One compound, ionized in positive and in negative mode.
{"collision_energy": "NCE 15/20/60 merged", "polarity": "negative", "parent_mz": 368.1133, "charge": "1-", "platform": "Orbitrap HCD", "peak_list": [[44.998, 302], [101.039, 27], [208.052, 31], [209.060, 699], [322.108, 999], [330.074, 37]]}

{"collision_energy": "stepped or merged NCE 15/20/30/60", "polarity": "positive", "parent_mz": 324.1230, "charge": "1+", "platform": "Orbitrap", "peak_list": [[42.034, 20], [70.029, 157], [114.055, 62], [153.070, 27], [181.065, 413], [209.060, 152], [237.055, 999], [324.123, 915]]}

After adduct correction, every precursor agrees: 323.1151 from 368.1133 as [M+HCOO]-, 323.1157 from 324.1230 as [M+H]+.
1. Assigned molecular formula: C19H17NO4
2. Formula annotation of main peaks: from the [M+HCOO]- precursor, 322.108 C19H16NO4-; 209.060 C14H9O2-; 208.052 C14H8O2-
3. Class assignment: Phenylpropanoids and polyketides > 2-arylbenzofuran flavonoids
4. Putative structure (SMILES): O=C(c1c(-c2ccccc2)oc2ccc(O)cc12)N1CCOCC1
